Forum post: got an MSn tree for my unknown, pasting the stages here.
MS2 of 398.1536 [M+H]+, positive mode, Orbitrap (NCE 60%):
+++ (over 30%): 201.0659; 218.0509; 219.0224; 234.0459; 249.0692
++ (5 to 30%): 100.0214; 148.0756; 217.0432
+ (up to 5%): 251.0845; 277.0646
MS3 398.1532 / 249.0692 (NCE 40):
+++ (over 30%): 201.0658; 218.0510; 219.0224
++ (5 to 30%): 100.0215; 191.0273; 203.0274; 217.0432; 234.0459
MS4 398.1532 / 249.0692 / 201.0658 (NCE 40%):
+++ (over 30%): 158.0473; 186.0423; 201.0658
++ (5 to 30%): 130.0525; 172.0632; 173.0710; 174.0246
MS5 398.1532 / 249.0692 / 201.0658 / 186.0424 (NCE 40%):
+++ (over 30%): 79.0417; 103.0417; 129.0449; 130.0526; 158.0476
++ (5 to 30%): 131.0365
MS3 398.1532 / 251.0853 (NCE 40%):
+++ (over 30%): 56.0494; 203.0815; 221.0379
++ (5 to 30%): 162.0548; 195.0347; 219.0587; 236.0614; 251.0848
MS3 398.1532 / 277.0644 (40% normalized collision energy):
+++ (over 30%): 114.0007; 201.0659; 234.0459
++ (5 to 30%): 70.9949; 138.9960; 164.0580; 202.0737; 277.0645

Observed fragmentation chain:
C21H24N3O3S+, minus C9H11NO gives C12H13N2O2S+, minus CH4S gives C11H9N2O2+, minus CH3 gives C10H6N2O2+
C21H24N3O3S+, minus C8H11N gives C13H13N2O3S+
formula	C21H23N3O3S
smiles	COc1ccc(OC)c(Nc2nc(CC(=O)Nc3cccc(C)c3C)cs2)c1
